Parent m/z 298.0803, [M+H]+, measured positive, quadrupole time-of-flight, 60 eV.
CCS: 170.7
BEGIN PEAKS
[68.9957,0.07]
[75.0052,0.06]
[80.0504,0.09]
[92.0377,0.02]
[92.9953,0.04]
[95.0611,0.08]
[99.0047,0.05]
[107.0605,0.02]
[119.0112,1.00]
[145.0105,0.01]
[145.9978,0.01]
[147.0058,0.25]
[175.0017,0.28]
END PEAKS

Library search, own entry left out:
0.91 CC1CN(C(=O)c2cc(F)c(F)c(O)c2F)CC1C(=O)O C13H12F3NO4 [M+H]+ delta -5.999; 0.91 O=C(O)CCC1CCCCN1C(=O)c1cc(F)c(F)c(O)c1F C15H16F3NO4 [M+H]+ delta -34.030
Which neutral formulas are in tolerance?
C13H10F3N3O2 (+1.7 ppm), C10H14ClF6N (+3.8 ppm), C9H16ClF4NO3 (-8.3 ppm), C10H19NO5S2 (+8.6 ppm); 46 CHNOPSFCl formulas within 10 ppm
Provide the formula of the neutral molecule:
C13H10F3N3O2
Which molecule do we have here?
2,3,6-trifluoro-5-{1H,4H,5H,6H,7H-pyrazolo[4,3-c]pyridine-5-carbonyl}phenol
Annotation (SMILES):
O=C(c1cc(F)c(F)c(O)c1F)N1CCc2[nH]ncc2C1
